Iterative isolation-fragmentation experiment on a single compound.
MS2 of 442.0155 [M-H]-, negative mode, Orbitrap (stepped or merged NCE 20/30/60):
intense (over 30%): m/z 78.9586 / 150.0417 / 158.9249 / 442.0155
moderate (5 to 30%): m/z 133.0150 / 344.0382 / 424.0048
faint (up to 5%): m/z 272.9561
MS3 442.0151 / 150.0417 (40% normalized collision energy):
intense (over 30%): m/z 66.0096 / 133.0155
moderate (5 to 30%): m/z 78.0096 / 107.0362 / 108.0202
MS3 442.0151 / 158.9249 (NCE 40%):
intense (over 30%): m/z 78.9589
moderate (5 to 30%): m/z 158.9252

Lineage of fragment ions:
C10H14N5O11P2-, minus C5H10O10P2 gives C5H4N5O-
C10H14N5O11P2-, minus C10H13N5O5 gives HO6P2-
formula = C10H15N5O11P2
np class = Carbohydrates / Nucleosides / Purine nucleos(t)ides
smiles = Nc1nc(=O)c2ncn(C3OC(COP(=O)(O)OP(=O)(O)O)C(O)C3O)c2[nH]1
name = Guanosine Diphosphate
